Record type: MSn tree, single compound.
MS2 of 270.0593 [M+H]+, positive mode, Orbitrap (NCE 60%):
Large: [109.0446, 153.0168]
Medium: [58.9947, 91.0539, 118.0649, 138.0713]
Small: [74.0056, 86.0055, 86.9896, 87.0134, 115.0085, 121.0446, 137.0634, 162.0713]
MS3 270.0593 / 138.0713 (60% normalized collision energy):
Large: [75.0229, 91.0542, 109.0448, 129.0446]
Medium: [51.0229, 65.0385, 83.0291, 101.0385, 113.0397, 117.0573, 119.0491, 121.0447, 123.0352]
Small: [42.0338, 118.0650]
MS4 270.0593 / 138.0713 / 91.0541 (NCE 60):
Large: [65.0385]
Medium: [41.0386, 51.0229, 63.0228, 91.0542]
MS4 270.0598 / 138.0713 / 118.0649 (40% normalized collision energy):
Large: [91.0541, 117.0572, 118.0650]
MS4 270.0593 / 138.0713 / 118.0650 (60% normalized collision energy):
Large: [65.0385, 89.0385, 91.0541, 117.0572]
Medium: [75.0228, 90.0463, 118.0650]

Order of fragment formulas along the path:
C12H13FNO3S+, minus C4H4O3S gives C8H9FN+, minus CH2FN gives C7H7+
C12H13FNO3S+, minus C4H4O3S gives C8H9FN+, minus FH gives C8H8N+
C12H13FNO3S+, minus C4H4O3S gives C8H9FN+, minus FH gives C8H8N+
Chemical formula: C12H12FNO3S
What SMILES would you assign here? N1C(=O)C(Cc2ccc(F)cc2)SCC1C(=O)O
